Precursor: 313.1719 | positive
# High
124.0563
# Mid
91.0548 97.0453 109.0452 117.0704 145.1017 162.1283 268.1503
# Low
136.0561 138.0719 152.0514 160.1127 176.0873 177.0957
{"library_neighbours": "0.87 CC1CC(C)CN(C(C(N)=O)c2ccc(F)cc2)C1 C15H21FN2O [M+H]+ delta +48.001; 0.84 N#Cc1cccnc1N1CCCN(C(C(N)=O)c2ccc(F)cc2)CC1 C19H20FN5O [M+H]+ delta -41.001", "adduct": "[M+H]+", "formula": "C19H21FN2O", "precursor_ion": "C19H22FN2O+", "diagnostic_ions": "109.0452 = fluorobenzyl; 91.0548 = benzyl/tropylium", "groups": "amide; tertiary amine; benzene ring; piperidine; aryl fluoride", "smiles": "c1ccccc1C1CCCN(C(C(N)=O)c2ccc(F)cc2)C1", "name": "2-(4-fluorophenyl)-2-(3-phenylpiperidin-1-yl)acetamide", "instrument": "Bruker timsTOF Pro 2", "collision_energy": "40 eV", "ccs": "174.8"}
